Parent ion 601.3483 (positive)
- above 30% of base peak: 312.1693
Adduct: [2M+Na]+
So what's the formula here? C16H23N3O2
Major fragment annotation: 312.1693 C16H23N3NaO2+
Which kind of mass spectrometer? Bruker timsTOF Pro 2
Collision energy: 20 eV
CCS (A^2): 243.7
